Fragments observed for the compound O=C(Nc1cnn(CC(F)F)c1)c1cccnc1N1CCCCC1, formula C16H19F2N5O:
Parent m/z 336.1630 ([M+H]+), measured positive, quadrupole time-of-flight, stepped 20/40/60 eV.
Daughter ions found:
131.062:24 133.077:145 135.056:26 144.074:20 147.056:32 156.069:23 161.073:308 171.093:131 189.103:999 336.163:298
